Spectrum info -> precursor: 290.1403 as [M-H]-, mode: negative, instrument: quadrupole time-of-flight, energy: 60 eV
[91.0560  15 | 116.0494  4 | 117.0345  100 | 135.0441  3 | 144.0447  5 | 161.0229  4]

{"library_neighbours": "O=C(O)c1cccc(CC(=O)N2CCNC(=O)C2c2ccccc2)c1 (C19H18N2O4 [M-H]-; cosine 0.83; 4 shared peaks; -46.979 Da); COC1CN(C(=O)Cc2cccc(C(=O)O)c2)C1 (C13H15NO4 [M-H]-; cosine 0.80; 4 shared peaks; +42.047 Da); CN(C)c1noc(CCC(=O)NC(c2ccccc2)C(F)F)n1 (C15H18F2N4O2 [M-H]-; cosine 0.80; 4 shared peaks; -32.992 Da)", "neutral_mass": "291.1471", "formula": "C16H21NO4", "smiles": "c1(C(=O)O)cccc(CC(=O)NC2CC2(C)OC(C)C)c1"}
